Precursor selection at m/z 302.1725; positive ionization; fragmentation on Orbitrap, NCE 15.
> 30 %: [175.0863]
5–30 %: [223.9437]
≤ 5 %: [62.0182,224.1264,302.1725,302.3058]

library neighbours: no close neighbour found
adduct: [M+H]+
neutral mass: 301.1651
formula: C14H19N7O
fragments: 175.0863 C10H11N2O+
smiles: c12cc(CNc3nnnn3CCC)ccc1n(C)c(=O)n2C
